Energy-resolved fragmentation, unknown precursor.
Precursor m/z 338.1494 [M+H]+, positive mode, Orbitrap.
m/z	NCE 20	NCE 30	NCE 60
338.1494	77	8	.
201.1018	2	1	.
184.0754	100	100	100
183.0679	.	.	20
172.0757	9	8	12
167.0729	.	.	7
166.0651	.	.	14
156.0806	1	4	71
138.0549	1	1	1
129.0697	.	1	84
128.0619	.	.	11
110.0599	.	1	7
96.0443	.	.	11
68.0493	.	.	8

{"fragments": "184.0754 C12H10NO+; 183.0679 C12H9NO+; 172.0757 C11H10NO+; 166.0651 C12H8N+; 156.0806 C11H10N+; 96.0443 C5H6NO+", "formula": "C19H19N3O3", "smiles": "Cc1noc(C)c1CC(=O)NCc1cccnc1Oc1ccccc1", "name": "2-(3,5-DIMETHYL-1,2-OXAZOL-4-YL)-N-[(2-PHENOXYPYRIDIN-3-YL)METHYL]ACETAMIDE"}
